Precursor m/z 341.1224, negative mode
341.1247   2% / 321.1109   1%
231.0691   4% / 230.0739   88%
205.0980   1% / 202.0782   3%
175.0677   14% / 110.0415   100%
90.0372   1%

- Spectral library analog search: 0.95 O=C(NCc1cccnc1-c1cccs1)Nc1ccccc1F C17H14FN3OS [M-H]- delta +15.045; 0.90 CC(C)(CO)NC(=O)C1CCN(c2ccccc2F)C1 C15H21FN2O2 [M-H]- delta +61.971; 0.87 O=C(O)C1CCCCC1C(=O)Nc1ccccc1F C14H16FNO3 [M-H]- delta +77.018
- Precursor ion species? [M-H]-
- Molecular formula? C18H16F2N4O
- Exercise: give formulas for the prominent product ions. 230.0739 C12H9FN3O-; 175.0677 C10H8FN2-; 110.0415 C6H5FN-
- Deduced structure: C(=O)(NCc1ccc(-n2ccnc2C)c(F)c1)Nc1ccccc1F
- Structure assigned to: 3-{[3-fluoro-4-(2-methyl-1H-imidazol-1-yl)phenyl]methyl}-1-(2-fluorophenyl)urea
- Instrument: Bruker timsTOF Pro 2
- Collision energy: 20 eV
- CCS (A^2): 186.1
